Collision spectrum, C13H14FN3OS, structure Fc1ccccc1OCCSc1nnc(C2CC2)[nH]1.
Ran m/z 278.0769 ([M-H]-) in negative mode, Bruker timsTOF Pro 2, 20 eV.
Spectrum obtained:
major (>30%)	111.025
moderate (5-30%)	166.044
Ion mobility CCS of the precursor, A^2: 164.1
